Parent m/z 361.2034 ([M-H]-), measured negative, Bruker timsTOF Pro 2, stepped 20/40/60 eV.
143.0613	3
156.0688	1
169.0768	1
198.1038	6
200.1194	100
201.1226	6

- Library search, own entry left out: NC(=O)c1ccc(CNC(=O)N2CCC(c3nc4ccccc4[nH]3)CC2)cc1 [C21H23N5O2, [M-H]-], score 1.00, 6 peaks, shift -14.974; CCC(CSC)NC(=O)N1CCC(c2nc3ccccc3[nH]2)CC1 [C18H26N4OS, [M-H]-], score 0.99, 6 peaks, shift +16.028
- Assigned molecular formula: C22H26N4O
- Fragmentation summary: 200.1194 C12H14N3-, 198.1038 C12H12N3-, 143.0613 C9H7N2-
- Determine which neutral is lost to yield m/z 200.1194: C10H11NO
- Molecular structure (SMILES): Cc1ccccc1C(C)NC(=O)N1CCC(c2nc3ccccc3[nH]2)CC1
